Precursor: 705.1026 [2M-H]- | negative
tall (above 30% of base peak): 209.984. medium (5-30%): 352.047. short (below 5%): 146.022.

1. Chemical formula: C13H14F3NO5S
2. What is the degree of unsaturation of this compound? 6
3. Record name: 4-[(3,4,5-trifluorobenzenesulfonamido)methyl]oxane-4-carboxylic acid
4. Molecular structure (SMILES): O=C(O)C1(CNS(=O)(=O)c2cc(F)c(F)c(F)c2)CCOCC1
5. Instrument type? Bruker timsTOF Pro 2
6. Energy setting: 60 eV
7. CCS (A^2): 231.4
